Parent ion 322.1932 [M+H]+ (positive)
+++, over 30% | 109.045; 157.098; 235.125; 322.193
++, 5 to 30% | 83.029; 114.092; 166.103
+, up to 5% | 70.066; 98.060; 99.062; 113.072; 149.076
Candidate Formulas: C14H25F2N3O3 (-1.5 ppm), C17H24FN3O2 (+2.1 ppm), C12H25ClFN7 (+4.7 ppm), C17H27N3OS (-4.9 ppm); 17 CHNOPSFCl formulas within 10 ppm
Formula: C17H24FN3O2
Smiles: c1cccc(F)c1CN(C(=O)NCCN1CCOCC1)C1CC1
Instrument: Bruker timsTOF Pro 2
Collision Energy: 20/40/60 eV combined
Ccs: 172.2
